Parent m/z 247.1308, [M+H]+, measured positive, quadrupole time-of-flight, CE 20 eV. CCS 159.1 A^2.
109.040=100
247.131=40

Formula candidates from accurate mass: C11H14N6O (+2.5 ppm), C11H22N2S2 (+4.4 ppm), C15H18O3 (-8.4 ppm); 12 CHNOPSFCl formulas within 10 ppm. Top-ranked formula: C11H14N6O. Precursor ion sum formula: C11H15N6O+. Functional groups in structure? amide; pyrazole. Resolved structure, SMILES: Cn1nccc1C(=O)Nc1n[nH]c(C2CCC2)n1. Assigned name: N-(5-cyclobutyl-1H-1,2,4-triazol-3-yl)-1-methyl-1H-pyrazole-5-carboxamide.
